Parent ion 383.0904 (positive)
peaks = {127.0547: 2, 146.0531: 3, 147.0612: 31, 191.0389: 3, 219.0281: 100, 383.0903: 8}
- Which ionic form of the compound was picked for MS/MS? [M+H]+
- Neutral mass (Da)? 382.0821
- Formulas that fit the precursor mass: C25H15FOS (+0.9 ppm), C11H17Cl2FN8O2 (-1.1 ppm), C17H19FN2O3S2 (+2.6 ppm), C16H15FN2O8 (+4.9 ppm), C16H14F3N4O2P (+6.5 ppm); 185 CHNOPSFCl formulas within 10 ppm
- Formula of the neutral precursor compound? C17H19FN2O3S2
- Assign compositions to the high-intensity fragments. 219.0281 C12H8FOS+
- Present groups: amide; sulfonamide; benzene ring; pyrrolidine; thiophene; aryl fluoride
- Structural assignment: c1(C)cc(C(=O)N2CCC(NS(C)(=O)=O)C2)sc1-c1ccc(F)cc1
- Can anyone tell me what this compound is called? N-{1-[5-(4-fluorophenyl)-4-methylthiophene-2-carbonyl]pyrrolidin-3-yl}methanesulfonamide
- MS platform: Bruker timsTOF Pro 2
- Energy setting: 20/40/60 eV combined
- Collision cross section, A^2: 190.3
